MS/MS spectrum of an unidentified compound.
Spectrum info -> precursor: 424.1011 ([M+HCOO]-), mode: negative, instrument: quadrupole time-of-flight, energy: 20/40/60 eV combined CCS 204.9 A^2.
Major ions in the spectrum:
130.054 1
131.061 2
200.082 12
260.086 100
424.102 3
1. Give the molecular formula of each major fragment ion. 260.086 C13H14N3OS-; 200.082 C11H10N3O-
2. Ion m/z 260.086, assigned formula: C13H14N3OS-
3. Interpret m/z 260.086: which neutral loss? C5H8O4S
4. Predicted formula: C17H21N3O3S2
5. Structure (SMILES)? Cc1nc2cc(C(=O)N3CCSCC3)ccc2n1C1CCS(=O)(=O)C1
